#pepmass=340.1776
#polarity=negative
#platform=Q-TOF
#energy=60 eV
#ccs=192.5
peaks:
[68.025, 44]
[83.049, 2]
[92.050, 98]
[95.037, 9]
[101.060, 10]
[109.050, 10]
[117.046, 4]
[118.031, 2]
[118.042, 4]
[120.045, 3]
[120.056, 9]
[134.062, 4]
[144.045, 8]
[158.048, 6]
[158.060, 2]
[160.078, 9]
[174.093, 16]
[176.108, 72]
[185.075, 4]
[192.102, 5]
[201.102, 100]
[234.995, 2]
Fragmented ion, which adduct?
[M-H]-
MolecularFormula:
C18H23N5O2
Structural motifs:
amide, benzene ring
Which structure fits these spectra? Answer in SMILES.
CC(C)(C)C(=O)Nc1ccccc1C(=O)NC1CCCn2ncnc21
